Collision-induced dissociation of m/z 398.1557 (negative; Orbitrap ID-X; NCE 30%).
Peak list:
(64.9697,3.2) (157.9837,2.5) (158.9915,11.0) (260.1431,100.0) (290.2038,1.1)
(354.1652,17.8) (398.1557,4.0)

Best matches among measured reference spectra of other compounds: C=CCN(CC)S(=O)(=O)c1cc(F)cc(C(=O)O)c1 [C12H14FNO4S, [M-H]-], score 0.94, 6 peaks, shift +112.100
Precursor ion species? [M-H]-
Possible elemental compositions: C11H26N7O7P (-0.4 ppm), C18H26FN3O4S (+0.4 ppm), C21H23ClFN5 (+0.9 ppm), C13H24ClF6N5 (+1.3 ppm), C13H27ClFN7O2S (+2.6 ppm); 53 CHNOPSFCl formulas within 5 ppm
Elemental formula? C18H26FN3O4S
Precursor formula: C18H25FN3O4S-
Which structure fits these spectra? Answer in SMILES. CN1CCCCC1CN1CCN(S(=O)(=O)c2cc(F)cc(C(=O)O)c2)CC1
